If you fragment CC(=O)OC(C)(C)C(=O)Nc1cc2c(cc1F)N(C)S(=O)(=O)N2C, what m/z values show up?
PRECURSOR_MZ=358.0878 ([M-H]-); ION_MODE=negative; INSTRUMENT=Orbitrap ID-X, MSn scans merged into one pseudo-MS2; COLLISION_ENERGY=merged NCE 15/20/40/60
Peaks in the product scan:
(322.0449 0.05);
(294.1249 0.13) (C14H17FN3O3-);
(252.1141 0.42) (C12H15FN3O2-);
(174.0665 0.12) (C9H8N3O-);
(166.0779 1.00) (C8H9FN3-);
(158.0351 0.05);
(151.0544 0.36);
(150.0466 0.07);
(149.0388 0.07);
(131.0482 0.10);
(130.0404 0.05);
(59.0134 0.13) (C2H3O2-)
